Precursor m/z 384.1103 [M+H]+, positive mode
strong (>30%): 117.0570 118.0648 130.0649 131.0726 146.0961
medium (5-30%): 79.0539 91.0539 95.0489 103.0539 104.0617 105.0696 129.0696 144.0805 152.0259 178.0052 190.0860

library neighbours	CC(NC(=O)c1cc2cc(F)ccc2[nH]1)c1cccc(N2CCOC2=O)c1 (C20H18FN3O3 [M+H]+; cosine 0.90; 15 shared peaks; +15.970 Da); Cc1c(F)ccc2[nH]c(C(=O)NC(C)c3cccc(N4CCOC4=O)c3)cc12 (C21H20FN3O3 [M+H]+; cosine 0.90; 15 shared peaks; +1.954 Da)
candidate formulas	C20H18ClN3O3 (-1.7 ppm), C11H11F6N9 (-3.0 ppm), C12H23FN5O2PS2 (+4.0 ppm); 68 CHNOPSFCl formulas within 5 ppm
formula	C20H18ClN3O3
precursor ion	C20H19ClN3O3+
fragments	146.0961 C10H12N+; 131.0726 C9H9N+; 118.0648 C8H8N+
diagnostic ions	91.0539 = benzyl/tropylium
name	5-chloro-N-{1-[3-(2-oxo-1,3-oxazolidin-3-yl)phenyl]ethyl}-1H-indole-2-carboxamide
smiles	c1(C(=O)NC(C)c2cccc(N3CCOC3=O)c2)cc2cc(Cl)ccc2[nH]1
instrument	Orbitrap ID-X
collision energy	NCE 60
